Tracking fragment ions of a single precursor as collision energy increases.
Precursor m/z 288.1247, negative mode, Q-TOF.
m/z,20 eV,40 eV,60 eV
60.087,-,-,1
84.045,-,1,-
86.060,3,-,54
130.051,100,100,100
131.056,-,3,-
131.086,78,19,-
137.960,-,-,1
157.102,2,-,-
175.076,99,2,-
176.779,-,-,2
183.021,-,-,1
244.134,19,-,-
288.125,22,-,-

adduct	[M-H]-
fragments	244.134 C15H18NO2-, 175.076 C11H11O2-, 131.086 C10H11-, 130.051 C5H8NO3-, 86.060 C4H8NO-
formula	C16H19NO4
smiles	O=C(O)C1COCCN1C(=O)C1CCCc2ccccc21
name	4-(1,2,3,4-tetrahydronaphthalene-1-carbonyl)morpholine-3-carboxylic acid
